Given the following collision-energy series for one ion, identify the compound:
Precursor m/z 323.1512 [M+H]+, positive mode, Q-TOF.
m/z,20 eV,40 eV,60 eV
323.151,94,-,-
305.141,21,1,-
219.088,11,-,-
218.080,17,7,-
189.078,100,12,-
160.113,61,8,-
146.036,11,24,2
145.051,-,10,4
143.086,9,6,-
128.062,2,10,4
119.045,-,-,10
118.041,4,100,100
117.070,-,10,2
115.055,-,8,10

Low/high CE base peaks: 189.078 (C9H9N4O+) / 118.041 (C6H4N3+).
{"fragments": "305.141 C18H17N4O+, 219.088 C10H11N4O2+, 218.080 C10H10N4O2+, 189.078 C9H9N4O+, 160.113 C11H14N+, 146.036 C7H4N3O+, 145.051 C7H5N4+, 128.062 C10H8+", "formula": "C18H18N4O2", "smiles": "CC1(c2ccccc2)CN(C(=O)c2ccc3nc[nH]c3n2)CCO1", "name": "4-{3H-imidazo[4,5-b]pyridine-5-carbonyl}-2-methyl-2-phenylmorpholine"}
